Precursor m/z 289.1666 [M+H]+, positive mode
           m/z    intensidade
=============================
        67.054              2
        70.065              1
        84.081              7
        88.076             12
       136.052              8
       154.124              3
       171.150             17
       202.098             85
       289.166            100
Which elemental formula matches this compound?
C15H20N4O2
RDB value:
8
Molecular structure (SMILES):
N#Cc1ccc(C(=O)NC2CCCC2N2CCC(O)C2)[nH]1
Instrument:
Bruker timsTOF Pro 2
CE:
20 eV
CCS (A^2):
173.8
